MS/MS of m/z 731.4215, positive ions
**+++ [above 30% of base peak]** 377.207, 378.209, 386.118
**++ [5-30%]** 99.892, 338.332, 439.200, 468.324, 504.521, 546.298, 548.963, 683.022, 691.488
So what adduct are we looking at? [2M+Na]+
Exact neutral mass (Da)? 354.2168
MolecularFormula: C19H26N6O
MS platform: Bruker timsTOF Pro 2
CE: 40 eV
Collision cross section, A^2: 272.4
